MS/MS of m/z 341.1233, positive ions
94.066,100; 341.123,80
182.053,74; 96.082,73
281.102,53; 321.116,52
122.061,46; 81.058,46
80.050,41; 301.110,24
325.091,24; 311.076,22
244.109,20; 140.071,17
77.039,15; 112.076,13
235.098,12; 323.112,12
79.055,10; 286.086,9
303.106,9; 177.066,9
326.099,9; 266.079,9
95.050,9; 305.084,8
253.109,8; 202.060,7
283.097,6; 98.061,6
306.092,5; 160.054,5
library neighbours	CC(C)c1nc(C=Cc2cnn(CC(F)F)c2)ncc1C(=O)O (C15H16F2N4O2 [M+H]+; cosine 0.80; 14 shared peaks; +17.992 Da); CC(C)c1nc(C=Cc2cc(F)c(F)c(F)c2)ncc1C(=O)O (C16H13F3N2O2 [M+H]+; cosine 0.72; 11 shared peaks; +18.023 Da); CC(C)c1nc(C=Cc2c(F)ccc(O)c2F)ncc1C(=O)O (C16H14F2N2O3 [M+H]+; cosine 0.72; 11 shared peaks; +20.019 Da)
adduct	[M+H]+
candidate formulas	C15H15F3N4O2 (+3.9 ppm), C14H26Cl2N2OS (+5.1 ppm), C13H20N6OS2 (+5.9 ppm), C13H23F2N2O2PS (-7.6 ppm); 72 CHNOPSFCl formulas within 10 ppm
formula	C15H15F3N4O2
fragments	321.116 C15H15F2N4O2+, 301.110 C15H14FN4O2+, 281.102 C15H13N4O2+
groups	carboxylic acid; pyrazole; pyrimidine; trifluoromethyl
smiles	CC(C)c1nc(C=Cc2cc(C(F)(F)F)nn2C)ncc1C(=O)O
instrument	Bruker timsTOF Pro 2
collision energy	40 eV
ccs	187.0
